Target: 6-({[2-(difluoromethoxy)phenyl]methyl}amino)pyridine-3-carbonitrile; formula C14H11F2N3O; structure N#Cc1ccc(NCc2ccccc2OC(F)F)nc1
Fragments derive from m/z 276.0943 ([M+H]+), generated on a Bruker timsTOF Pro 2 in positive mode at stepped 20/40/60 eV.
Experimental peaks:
- tall, 30-100%: 109.0451 [C7H6F+],107.0495 [C7H7O+],157.0465 [C8H7F2O+]
- medium, 5-30%: 83.0293,236.0823 [C14H10N3O+],103.0294 [C6H3N2+],77.0388 [C6H5+],276.0952 [C14H12F2N3O+]
CCS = 159.9
